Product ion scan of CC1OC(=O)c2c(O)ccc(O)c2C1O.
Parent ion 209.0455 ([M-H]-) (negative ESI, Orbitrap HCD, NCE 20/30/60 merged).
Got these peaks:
93.034, 74 (C6H5O-) | 108.021, 40 (C6H4O2-) | 121.029, 58 (C7H5O2-) | 122.037, 83 (C7H6O2-) | 123.045, 68 (C7H7O2-) | 165.019, 100 (C8H5O4-) | 165.055, 66 (C9H9O3-) | 209.045, 37 (C10H9O5-)
